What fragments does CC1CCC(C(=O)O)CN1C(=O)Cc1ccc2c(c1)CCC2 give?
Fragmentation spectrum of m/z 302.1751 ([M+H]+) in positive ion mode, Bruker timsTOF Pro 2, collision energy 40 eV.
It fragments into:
91.0549 (8) <C7H7+>,
98.0968 (28) <C6H12N+>,
115.0545 (2) <C9H7+>,
116.0617 (4) <C9H8+>,
126.0918 (24) <C7H12NO+>,
129.0707 (3) <C10H9+>,
131.0859 (100) <C10H11+>,
144.1022 (18) <C7H14NO2+>
